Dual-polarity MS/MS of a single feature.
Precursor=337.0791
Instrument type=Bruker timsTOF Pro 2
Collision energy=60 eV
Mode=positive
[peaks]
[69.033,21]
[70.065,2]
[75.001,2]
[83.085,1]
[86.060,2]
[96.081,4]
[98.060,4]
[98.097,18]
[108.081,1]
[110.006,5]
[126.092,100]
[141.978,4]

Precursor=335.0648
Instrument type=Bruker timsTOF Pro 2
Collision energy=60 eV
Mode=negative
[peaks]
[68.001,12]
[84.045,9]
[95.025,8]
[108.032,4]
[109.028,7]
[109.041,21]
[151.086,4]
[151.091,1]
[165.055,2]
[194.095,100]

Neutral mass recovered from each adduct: 336.0718 from 337.0791 as [M+H]+, 336.0721 from 335.0648 as [M-H]-.
Formula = C14H16N4O2S2
Fragments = from the [M+H]+ precursor, 126.092 C7H12NO+, 98.097 C6H12N+, 98.060 C5H8NO+, 96.081 C6H10N+, 69.033 C4H5O+
Smiles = CCC(C(=O)Nc1nc(-c2ccsc2)ns1)N1CCCC1=O
